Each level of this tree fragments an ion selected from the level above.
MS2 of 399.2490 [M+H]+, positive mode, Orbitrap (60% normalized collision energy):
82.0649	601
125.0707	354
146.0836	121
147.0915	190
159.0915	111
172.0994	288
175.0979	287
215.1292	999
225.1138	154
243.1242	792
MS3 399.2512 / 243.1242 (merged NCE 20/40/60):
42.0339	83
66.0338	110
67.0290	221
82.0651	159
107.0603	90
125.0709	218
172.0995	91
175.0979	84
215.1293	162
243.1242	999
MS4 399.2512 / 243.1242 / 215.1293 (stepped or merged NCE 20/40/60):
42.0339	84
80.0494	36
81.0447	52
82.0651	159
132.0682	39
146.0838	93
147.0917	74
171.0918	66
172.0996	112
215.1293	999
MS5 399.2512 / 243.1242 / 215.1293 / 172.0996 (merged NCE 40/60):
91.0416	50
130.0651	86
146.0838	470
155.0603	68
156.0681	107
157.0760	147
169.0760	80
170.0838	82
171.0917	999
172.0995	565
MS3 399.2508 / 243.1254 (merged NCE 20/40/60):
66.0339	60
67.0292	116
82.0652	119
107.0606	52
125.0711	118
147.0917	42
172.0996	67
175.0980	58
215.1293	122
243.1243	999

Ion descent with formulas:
C21H31N6O2+, minus C8H16N2O gives C13H15N4O+, minus CO gives C12H15N4+, minus CH3N2 gives C11H12N2+
1. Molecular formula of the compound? C21H30N6O2
2. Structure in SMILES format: CC(=O)N1CCC(CN(C)C(=O)c2cn(-c3nc(C)cc(C)n3)nc2C(C)C)C1
